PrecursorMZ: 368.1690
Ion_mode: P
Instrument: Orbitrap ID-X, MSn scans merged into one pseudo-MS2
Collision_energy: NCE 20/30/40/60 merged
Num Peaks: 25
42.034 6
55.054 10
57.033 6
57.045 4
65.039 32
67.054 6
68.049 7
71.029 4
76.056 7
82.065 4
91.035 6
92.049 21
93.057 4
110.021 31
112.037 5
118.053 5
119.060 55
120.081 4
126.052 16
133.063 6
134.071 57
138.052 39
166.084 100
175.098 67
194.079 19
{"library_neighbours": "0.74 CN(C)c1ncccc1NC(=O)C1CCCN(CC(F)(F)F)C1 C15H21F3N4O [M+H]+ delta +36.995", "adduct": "[M+H]+", "formula": "C17H20F3N5O", "fragments": "194.079 C8H11F3NO+; 175.098 C9H11N4+; 166.084 C7H11F3N+; 138.052 C5H7F3N+; 119.060 C7H7N2+; 110.021 C3H3F3N+; 92.049 C6H6N+; 65.039 C5H5+", "groups": "amide, tertiary amine, benzene ring, piperidine, trifluoromethyl", "smiles": "n1(C)cnc(-c2cccc(NC(=O)C3CCCN(CC(F)(F)F)C3)c2)n1"}
